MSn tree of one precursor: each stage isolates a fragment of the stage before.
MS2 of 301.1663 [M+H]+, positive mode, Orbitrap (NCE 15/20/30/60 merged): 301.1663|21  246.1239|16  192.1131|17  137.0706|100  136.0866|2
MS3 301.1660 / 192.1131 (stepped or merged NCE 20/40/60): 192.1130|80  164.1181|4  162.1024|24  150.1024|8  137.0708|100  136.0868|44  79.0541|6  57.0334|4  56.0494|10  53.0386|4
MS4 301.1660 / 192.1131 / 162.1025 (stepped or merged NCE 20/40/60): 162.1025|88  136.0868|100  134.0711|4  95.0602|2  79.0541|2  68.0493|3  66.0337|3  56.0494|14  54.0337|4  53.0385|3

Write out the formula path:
C16H21N4O2+, minus C6H7NO gives C10H14N3O+, minus CH2O gives C9H12N3+
FORMULA: C16H20N4O2
SMILES: Cc1cc(OC2CN(C(=O)c3c(C)nn(C)c3C)C2)ccn1
